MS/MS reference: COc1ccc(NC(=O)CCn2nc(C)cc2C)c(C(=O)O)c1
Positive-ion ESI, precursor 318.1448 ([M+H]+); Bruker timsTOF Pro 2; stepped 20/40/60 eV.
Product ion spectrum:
strong (>30%): 97.0766 [C5H9N2+] 150.0557 [C8H8NO2+] 151.0874 [C8H11N2O+] 204.0663 [C11H10NO3+]
medium (5-30%): 109.0769 [C6H9N2+] 122.0606 [C7H8NO+] 222.0769 [C11H12NO4+] 318.1455 [C16H20N3O4+]
weak (<5%): 95.0497 [C6H7O+] 107.0371 [C6H5NO+] 133.0528 [C8H7NO+] 162.0562 [C9H8NO2+] 176.0712 [C10H10NO2+]
